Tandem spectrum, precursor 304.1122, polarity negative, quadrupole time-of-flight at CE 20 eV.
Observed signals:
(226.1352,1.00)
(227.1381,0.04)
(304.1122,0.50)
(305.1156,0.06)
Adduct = [M-H]-
Neutral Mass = 305.1198
Formula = C15H19N3O2S
Smiles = CS(=O)(=O)N1CCCC(c2nc(-c3ccccc3)c[nH]2)C1
Name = 1-methanesulfonyl-3-(4-phenyl-1H-imidazol-2-yl)piperidine
